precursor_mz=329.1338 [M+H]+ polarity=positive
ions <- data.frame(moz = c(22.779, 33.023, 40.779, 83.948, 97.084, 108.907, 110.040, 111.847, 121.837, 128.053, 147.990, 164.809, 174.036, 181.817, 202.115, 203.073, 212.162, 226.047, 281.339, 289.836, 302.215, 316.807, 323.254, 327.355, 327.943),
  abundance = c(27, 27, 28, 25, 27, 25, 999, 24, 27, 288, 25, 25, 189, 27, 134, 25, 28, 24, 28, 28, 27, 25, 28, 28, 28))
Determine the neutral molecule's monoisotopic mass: 328.1257. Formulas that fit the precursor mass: C15H21FN2O3S (+2.5 ppm), C11H20N8S2 (+3.9 ppm), C7H17F5N6O3 (-5.2 ppm), C18H20N2O2S (+6.0 ppm), C17H19F3O3 (-6.4 ppm); 61 CHNOPSFCl formulas within 10 ppm. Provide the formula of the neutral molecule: C15H21FN2O3S. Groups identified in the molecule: amide, sulfonamide, benzene ring, aryl fluoride. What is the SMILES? CC(=O)Nc1cc(S(=O)(=O)NC2CCC(C)CC2)ccc1F. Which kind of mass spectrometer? Bruker timsTOF Pro 2. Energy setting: 60 eV. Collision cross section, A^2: 188.1.
